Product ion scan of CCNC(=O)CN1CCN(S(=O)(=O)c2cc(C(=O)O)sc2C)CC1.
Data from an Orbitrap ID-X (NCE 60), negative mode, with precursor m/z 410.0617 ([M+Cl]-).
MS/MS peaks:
259.0584; I=69 <C10H15N2O2S2-> | 175.9846; I=999 <C5H6NO2S2-> | 168.1142; I=86 <C8H14N3O-> | 163.0547; I=95 <C5H11N2O2S-> | 161.0391; I=139 <C5H9N2O2S-> | 160.9736; I=347 <C5H5O2S2-> | 112.0224; I=37 | 97.0769; I=74 <C5H9N2-> | 97.0115; I=516 <C5H5S-> | 96.0451; I=46 <C5H6NO-> | 96.0037; I=50 <C5H4S-> | 86.0608; I=63 <C4H8NO-> | 82.0295; I=198 <C4H4NO-> | 79.9809; I=198 <H2NO2S-> | 64.9699; I=643 <HO2S-> | 63.9620; I=254 <O2S->
